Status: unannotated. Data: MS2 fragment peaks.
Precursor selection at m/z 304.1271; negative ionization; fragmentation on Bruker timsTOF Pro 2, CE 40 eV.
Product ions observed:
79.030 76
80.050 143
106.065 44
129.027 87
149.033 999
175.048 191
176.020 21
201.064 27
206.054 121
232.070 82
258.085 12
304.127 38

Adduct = [M-H]-
Neutral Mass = 305.1351
Precursor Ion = C13H17F3N3O2-
Fragments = 232.070 C9H9F3N3O-; 206.054 C7H7F3N3O-; 149.033 C5H4F3N2-; 129.027 C5H3F2N2-; 80.050 C5H6N-
Formula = C13H18F3N3O2
Rdbe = 5
Groups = amide, pyrazole, trifluoromethyl
Smiles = CCOC1CC(N(C)C(=O)c2[nH]nc(C(F)(F)F)c2C)C1
